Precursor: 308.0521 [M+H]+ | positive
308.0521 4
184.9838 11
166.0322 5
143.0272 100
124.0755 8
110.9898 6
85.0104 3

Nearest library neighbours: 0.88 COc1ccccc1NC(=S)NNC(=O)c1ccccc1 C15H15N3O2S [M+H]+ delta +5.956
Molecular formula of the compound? C13H13N3O2S2
Predicted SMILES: s1cccc1C(=O)NNC(=S)Nc1ccc(OC)cc1
Which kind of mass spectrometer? Orbitrap ID-X
Which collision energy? 15% (normalized)
